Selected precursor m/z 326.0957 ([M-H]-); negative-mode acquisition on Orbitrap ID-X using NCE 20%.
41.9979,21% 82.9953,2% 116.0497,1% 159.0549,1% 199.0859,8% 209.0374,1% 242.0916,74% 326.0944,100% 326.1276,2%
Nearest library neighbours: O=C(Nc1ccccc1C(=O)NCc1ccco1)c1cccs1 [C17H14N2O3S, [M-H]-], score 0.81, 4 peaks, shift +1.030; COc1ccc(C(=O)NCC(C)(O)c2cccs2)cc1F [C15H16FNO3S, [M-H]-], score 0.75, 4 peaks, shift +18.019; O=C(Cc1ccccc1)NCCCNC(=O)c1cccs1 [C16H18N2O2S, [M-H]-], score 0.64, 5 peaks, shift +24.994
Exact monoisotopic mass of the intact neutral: 327.1041
Provide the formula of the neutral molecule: C17H17N3O2S
Main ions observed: 242.0916 C13H12N3O2-, 199.0859 C12H11N2O-, 41.9979 CNO-
Characteristic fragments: 41.9979 = cyanate
Assigned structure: O=C(NCCCNC(=O)c1cccs1)c1cc2ccccc2[nH]1
